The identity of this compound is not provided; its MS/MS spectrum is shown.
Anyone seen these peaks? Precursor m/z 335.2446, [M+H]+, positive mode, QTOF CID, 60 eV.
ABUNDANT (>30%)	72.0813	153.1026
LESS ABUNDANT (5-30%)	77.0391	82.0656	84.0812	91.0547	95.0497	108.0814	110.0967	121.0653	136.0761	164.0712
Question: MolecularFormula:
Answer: C18H30N4O2
Question: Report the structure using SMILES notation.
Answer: CN(C)CCN1CCC(NC(=O)N2CCCc3occc3C2)CC1
